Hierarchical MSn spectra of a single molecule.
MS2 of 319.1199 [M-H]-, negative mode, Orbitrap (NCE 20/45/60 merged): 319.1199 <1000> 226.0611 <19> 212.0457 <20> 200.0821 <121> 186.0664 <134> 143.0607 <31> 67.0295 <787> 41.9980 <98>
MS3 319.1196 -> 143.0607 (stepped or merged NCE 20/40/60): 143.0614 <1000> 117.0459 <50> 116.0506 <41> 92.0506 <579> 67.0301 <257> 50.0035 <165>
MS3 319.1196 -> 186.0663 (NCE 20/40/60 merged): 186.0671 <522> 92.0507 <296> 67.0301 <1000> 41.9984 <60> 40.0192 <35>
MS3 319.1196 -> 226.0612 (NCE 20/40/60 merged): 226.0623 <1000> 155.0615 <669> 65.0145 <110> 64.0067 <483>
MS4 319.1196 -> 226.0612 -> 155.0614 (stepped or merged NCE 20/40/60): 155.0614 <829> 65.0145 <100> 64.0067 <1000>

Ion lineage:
C18H15N4O2- -(C8H7NO)-> C10H8N3O-
C18H15N4O2- -(C6H7N)-> C12H8N3O2-
Formula	C18H16N4O2
Smiles	Cc1ccc(NC(=O)c2[nH]cnc2C(=O)Nc2ccccc2)cc1
